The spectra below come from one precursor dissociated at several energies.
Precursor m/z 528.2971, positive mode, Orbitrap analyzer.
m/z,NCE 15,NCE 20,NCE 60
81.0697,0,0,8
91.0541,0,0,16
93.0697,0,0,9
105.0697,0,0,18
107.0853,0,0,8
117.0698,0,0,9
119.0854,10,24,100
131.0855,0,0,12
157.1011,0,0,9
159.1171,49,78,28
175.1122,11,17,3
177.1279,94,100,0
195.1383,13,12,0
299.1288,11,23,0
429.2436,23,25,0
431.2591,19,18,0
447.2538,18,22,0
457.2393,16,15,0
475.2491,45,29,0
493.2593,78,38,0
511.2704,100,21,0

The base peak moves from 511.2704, C30H39O7+, at the lowest energy to 119.0854, C9H11+, at the highest.
What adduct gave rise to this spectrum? [M+NH4]+. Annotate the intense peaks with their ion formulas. 511.2704 C30H39O7+; 493.2593 C30H37O6+; 475.2491 C30H35O5+; 457.2393 C30H33O4+; 447.2538 C29H35O4+; 431.2591 C29H35O3+; 429.2436 C29H33O3+; 299.1288 C18H19O4+. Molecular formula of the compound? C30H38O7. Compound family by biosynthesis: Terpenoids; Sesquiterpenoids. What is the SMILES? C=C1C(=O)OC2CC(C)C3(O)C=C(C(C)=O)C4(CC3CC12)C(=O)OC1CC(C)C(CCC(C)=O)=CCC14.
